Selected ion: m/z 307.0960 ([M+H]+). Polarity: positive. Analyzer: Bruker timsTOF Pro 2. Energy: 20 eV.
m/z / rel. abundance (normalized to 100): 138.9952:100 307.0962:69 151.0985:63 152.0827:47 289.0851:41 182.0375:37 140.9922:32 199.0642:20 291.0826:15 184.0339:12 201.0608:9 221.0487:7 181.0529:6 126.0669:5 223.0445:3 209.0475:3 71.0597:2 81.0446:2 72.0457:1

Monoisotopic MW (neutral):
306.0884
What's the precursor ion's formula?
C14H16ClN4O2+
Note: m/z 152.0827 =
C7H10N3O+
From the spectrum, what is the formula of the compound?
C14H15ClN4O2
What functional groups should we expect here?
amide, benzene ring, pyrazole, aryl chloride
Output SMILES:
O=C(Cn1cccn1)NCCNC(=O)c1ccccc1Cl
